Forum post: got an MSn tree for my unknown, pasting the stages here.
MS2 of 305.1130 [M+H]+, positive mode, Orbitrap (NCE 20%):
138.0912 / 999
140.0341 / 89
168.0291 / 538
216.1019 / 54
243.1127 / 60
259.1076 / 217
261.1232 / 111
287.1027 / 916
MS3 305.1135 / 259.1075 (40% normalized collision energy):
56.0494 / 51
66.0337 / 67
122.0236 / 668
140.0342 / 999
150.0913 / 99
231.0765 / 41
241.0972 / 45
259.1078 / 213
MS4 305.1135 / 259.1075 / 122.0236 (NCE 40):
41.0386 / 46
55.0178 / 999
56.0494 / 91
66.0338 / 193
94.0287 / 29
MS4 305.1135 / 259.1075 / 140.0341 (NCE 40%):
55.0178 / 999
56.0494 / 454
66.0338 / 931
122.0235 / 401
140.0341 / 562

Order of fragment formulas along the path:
C15H17N2O5+, minus CH2O2 gives C14H15N2O3+, minus C8H11NO gives C6H4NO2+
C15H17N2O5+, minus CH2O2 gives C14H15N2O3+, minus C8H9N gives C6H6NO3+
Question: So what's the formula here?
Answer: C15H16N2O5
Question: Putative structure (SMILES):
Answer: CCOc1ccc(NC(=O)CCc2ocnc2C(=O)O)cc1
